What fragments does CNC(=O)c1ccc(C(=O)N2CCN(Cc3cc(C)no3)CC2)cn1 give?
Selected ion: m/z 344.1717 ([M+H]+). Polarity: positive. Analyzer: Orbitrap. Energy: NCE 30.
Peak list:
Large (>30%): 163.0500 [C8H7N2O2+],261.1345 [C13H17N4O2+]
Medium (5-30%): 87.0913 [C4H11N2+],96.0442 [C5H6NO+],97.1010,113.0706 [C5H9N2O+],154.1222,159.0549 [C9H7N2O+],165.0657 [C8H9N2O2+],168.0759,206.0926 [C10H12N3O2+],264.1712
